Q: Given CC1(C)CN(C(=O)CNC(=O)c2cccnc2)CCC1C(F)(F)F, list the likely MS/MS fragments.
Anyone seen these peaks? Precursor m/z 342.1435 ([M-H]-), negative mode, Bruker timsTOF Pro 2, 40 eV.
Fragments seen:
78.036:0.087; 106.030:0.034; 117.046:1.000; 133.040:0.178; 140.088:0.191
161.036:0.967; 232.108:0.027; 322.134:0.042; 342.143:0.036
